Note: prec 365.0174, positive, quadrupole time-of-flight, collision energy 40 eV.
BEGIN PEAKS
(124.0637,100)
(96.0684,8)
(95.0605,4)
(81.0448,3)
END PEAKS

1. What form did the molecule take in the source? [M+H]+
2. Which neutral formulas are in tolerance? C13H11ClF2N2O4S (+1.4 ppm), C16H10ClFN2O3S (+4.5 ppm), C12H6FN6O5P (-5.5 ppm); 175 CHNOPSFCl formulas within 10 ppm
3. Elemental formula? C13H11ClF2N2O4S
4. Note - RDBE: 8
5. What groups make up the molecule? sulfonamide; benzene ring; pyridine; aryl chloride
6. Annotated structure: Cn1cccc(NS(=O)(=O)c2ccc(OC(F)F)c(Cl)c2)c1=O
